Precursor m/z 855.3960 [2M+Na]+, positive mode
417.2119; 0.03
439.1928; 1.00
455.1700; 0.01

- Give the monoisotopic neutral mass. 416.2024
- Formula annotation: C22H26F2N4O2
- Instrument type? Bruker timsTOF Pro 2
- Collision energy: 40 eV
- Collision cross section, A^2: 281.9
